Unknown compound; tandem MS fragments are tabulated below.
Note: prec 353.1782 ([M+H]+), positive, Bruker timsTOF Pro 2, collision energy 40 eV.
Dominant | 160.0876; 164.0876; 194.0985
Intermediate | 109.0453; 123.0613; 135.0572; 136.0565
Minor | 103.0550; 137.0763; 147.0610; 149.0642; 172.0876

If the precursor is [M+H]+, then M = 353.1782 - 1.0073 = 352.1709 Da.
Mass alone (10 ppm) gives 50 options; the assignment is C20H21FN4O, error +2.8 ppm, RDBE 12.
Main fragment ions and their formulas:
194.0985 C11H13FNO+, loss of C9H9N3
164.0876 C10H11FN+, loss of C10H11N3O
147.0610 C10H8F+, loss of C10H14N4O
136.0565 C8H7FN+, loss of C12H15N3O
123.0613 C8H8F+, loss of C12H14N4O
109.0453 C7H6F+, loss of C13H16N4O; fluorobenzyl
Note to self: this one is Cn1c(CN2CCOC(c3ccc(F)cc3)C2)nnc1-c1ccccc1, C20H21FN4O.
